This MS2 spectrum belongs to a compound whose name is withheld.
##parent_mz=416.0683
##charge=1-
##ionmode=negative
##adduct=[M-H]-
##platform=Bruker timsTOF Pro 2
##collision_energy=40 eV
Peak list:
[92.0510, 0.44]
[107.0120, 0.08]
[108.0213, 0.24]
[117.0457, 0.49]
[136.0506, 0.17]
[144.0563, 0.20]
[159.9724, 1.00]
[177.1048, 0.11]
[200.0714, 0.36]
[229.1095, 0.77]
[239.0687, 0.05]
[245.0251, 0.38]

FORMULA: C19H17Cl2N5O2
SMILES: N(C(=O)CN(CC)C(=O)c1cnn(-c2ccccc2)n1)c1c(Cl)cccc1Cl
